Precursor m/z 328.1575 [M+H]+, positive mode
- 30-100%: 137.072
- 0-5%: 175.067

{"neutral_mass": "327.1495", "formula": "C17H18FN5O", "precursor_ion": "C17H19FN5O+", "fragments": "137.072 C7H9N2O+", "groups": "amide; benzene ring; pyrazole; aryl fluoride", "smiles": "c1(F)ccc(-n2ccc(CNC(=O)c3c(C)nn(C)c3C)n2)cc1", "instrument": "Bruker timsTOF Pro 2", "collision_energy": "20/40/60 eV combined", "ccs": "178.6"}
